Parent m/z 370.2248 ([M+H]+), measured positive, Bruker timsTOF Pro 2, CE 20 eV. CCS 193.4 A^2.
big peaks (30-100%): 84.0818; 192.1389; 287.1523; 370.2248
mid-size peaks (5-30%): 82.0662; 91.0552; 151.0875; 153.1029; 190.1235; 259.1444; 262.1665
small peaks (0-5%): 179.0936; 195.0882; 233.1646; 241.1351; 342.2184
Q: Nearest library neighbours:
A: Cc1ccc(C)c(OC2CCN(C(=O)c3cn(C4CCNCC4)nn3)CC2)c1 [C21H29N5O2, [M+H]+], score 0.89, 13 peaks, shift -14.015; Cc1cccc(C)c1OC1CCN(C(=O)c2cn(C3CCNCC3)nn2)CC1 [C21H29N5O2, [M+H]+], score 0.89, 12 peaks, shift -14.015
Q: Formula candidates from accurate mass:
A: C20H27N5O2 (+2.8 ppm), C19H31NO6 (+6.5 ppm), C14H32ClN5O4 (+8.8 ppm); 33 CHNOPSFCl formulas within 10 ppm
Q: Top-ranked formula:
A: C20H27N5O2
Q: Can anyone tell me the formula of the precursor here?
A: C20H28N5O2+
Q: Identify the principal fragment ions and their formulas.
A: 287.1523 C15H19N4O2+; 192.1389 C12H18NO+; 84.0818 C5H10N+
Q: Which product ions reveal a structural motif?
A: 91.0552 = benzyl/tropylium, 84.0818 = tetrahydropyridinium (piperidine type)
Q: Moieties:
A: amide, secondary amine, benzene ring, piperidine
Q: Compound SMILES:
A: O=C(c1cn(C2CCNCC2)nn1)N1CCC(OCc2ccccc2)CC1
